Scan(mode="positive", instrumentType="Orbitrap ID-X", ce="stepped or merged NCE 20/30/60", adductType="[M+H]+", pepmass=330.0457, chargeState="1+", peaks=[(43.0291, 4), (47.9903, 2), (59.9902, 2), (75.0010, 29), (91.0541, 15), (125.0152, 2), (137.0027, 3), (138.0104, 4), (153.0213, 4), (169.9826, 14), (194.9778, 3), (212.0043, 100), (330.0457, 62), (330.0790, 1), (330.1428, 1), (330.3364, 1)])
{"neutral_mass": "329.0390", "candidate_formulas": "C8H7F4N5O5 (+0.3 ppm), C12H2F3N9 (-0.3 ppm), C12H11NO10 (+0.4 ppm), C14H5F6N3 (-1.0 ppm), C16H12ClN3OS (-1.6 ppm); 44 CHNOPSFCl formulas within 5 ppm", "formula": "C16H12ClN3OS", "fragments": "212.0043 C8H7ClN3S+; 194.9778 C8H4ClN2S+; 91.0541 C7H7+", "groups": "amide, benzene ring, aryl chloride", "smiles": "O=C(Cc1ccccc1)Nc1nnc(-c2ccccc2Cl)s1"}
